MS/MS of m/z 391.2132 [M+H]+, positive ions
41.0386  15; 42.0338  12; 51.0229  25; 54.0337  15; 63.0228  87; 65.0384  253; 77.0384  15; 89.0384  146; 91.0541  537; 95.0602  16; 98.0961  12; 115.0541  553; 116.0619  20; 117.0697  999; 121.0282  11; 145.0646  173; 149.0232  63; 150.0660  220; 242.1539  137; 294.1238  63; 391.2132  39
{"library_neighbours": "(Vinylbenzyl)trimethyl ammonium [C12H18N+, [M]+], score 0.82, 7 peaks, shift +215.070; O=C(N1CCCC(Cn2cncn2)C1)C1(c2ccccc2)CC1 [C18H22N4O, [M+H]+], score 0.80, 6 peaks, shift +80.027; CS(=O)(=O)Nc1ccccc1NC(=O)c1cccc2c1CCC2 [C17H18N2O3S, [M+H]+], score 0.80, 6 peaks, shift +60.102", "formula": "C23H26N4O2", "groups": "amide; benzene ring; piperidine; imidazole", "smiles": "Cc1cn2nc(OCC3CCN(C(=O)C4(c5ccccc5)CC4)CC3)ccc2n1", "instrument": "Orbitrap ID-X, MSn scans merged into one pseudo-MS2", "collision_energy": "stepped or merged NCE 20/30/40/60"}
